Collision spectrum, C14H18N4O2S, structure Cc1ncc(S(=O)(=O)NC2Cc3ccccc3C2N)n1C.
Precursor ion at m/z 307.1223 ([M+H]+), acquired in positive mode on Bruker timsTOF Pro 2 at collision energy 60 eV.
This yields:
- High [> 30 %]: 81.0446 [C4H5N2+], 95.0607 [C5H7N2+], 96.0686 [C5H8N2+], 97.0762 [C5H9N2+], 103.0545 [C8H7+], 130.0657 [C9H8N+]
- Mid [5–30 %]: 77.0385 [C6H5+], 115.0548 [C9H7+], 117.0580 [C8H7N+], 132.0810 [C9H10N+], 176.0512
- Low [≤ 5 %]: 111.0558, 128.0510 [C9H6N+], 167.0724
Collision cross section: 171.6
